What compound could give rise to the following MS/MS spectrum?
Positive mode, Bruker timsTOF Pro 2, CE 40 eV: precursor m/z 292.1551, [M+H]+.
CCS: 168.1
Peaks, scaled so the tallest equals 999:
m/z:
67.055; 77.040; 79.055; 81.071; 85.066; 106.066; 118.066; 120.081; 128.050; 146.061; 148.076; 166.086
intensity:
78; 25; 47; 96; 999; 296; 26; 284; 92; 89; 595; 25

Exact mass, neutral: 291.1471. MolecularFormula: C16H21NO4. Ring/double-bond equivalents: 7. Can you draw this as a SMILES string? O=C(O)CCc1cccc(NC(=O)CC2CCCCO2)c1.
